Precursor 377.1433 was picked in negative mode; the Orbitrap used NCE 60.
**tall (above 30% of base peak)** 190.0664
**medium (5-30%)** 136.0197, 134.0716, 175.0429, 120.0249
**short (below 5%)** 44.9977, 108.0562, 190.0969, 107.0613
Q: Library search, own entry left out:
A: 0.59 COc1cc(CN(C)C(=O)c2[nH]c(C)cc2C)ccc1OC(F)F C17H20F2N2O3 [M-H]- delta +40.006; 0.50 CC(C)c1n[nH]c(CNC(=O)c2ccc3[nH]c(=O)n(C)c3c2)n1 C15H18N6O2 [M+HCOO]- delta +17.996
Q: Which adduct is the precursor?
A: [M+HCOO]-
Q: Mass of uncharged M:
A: 332.1449
Q: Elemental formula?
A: C17H18F2N4O
Q: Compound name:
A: N-(2,4-difluorophenyl)-1-(6-methylpyridazin-3-yl)piperidine-3-carboxamide
Q: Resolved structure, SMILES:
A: Cc1ccc(N2CCCC(C(=O)Nc3ccc(F)cc3F)C2)nn1
